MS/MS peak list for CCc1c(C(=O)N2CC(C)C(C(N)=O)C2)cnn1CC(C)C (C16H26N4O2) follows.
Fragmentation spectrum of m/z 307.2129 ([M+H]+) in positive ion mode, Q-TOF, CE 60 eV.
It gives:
68.013 (27, C3H2NO+), 68.050 (64, C4H6N+), 69.045 (21, C3H5N2+), 78.034 (32, C5H4N+), 83.049 (28, C5H7O+), 84.081 (43, C5H10N+), 95.061 (192, C5H7N2+), 96.044 (24, C5H6NO+), 105.045 (23, C6H5N2+), 108.032 (111, C5H4N2O+), 112.076 (43, C6H10NO+), 123.056 (999, C6H7N2O+)
